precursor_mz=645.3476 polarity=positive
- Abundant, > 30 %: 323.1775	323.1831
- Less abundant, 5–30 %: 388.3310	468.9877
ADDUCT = [2M+H]+
NEUTRAL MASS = 322.1715
FORMULA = C17H26N2O2S
FRAGMENTS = 323.1775 C17H27N2O2S+
INSTRUMENT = Bruker timsTOF Pro 2
COLLISION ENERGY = 20 eV
CCS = 257.4
